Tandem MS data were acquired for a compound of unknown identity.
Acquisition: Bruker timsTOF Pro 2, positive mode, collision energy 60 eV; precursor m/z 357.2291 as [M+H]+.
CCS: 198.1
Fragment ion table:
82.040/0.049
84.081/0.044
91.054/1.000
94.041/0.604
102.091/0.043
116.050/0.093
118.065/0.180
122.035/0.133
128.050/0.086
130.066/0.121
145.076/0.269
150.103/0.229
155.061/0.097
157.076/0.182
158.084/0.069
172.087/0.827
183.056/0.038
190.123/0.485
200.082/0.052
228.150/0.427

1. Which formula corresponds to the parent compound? C20H28N4O2
2. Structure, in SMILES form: CC(C)Cn1cc(NC(=O)C(c2ccccc2)N2CCC(O)CC2)cn1
3. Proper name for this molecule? 2-(4-hydroxypiperidin-1-yl)-N-[1-(2-methylpropyl)-1H-pyrazol-4-yl]-2-phenylacetamide
